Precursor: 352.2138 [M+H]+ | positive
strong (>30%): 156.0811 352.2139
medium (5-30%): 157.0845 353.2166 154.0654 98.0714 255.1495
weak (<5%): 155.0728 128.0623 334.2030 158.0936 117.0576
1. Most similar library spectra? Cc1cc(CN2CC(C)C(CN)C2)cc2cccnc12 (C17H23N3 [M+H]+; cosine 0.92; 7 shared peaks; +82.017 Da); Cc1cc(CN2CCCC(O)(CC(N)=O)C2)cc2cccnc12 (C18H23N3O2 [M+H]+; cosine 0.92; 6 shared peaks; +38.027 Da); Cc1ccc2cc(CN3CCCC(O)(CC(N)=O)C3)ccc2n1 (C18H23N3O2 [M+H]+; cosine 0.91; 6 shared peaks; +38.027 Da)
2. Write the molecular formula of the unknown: C20H25N5O
3. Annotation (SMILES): n1(C)cnnc1CC1(O)CCCN(Cc2cc(C)c3ncccc3c2)C1
4. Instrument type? Bruker timsTOF Pro 2
5. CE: 20/40/60 eV combined
6. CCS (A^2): 185.5
